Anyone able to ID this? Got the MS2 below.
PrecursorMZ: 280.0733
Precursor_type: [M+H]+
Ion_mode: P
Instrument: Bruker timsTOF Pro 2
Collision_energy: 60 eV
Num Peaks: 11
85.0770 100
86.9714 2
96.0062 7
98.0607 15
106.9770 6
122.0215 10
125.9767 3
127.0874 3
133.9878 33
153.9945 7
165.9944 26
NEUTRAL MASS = 279.0653
FRAGMENTS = 165.9944 C5H3F3NS+, 153.9945 C4H3F3NS+, 127.0874 C6H11N2O+, 98.0607 C5H8NO+, 85.0770 C4H9N2+
FORMULA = C10H12F3N3OS
RDBE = 5
GROUPS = lactam; tertiary amine; thiazole; trifluoromethyl
SMILES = O=C1CCN(Cc2nc(C(F)(F)F)cs2)CCN1
NAME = 1-{[4-(trifluoromethyl)-1,3-thiazol-2-yl]methyl}-1,4-diazepan-5-one
